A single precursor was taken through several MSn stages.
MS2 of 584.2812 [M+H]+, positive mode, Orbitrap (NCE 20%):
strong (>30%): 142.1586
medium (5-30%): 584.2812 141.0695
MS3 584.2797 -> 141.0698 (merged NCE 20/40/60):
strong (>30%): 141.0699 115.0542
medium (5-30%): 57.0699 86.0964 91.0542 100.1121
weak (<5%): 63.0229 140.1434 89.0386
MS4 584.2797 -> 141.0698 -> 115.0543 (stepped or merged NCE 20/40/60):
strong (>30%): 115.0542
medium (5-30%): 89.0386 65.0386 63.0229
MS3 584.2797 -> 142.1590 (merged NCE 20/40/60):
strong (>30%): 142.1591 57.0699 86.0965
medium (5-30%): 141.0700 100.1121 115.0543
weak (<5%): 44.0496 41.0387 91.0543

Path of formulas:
C33H44Cl2N3O2+ -(C22H35Cl2N3O2)-> C11H9+ -(C2H2)-> C9H7+
C33H44Cl2N3O2+ -(C24H24Cl2N2O2)-> C9H20N+
State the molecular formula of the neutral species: C33H43Cl2N3O2
What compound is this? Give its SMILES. C(C(C)C)N(CC(=O)N1CCN(CC(OCc2ccc3ccccc3c2)c2ccc(Cl)cc2Cl)CC1)CC(C)C
